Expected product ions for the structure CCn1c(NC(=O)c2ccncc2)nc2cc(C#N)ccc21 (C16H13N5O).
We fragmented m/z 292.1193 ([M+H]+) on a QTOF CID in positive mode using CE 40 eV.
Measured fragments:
+++ (>30%):
80.0495 [C5H6N+]
++ (5-30%):
185.0463 [C9H5N4O+] 213.0775 [C11H9N4O+] 236.0934 [C13H10N5+]
+ (<5%):
78.0340 [C5H4N+] 79.0418 [C5H5N+] 221.0810 [C13H9N4+] 235.0858 249.1126 [C15H13N4+] 264.1241 [C15H14N5+]
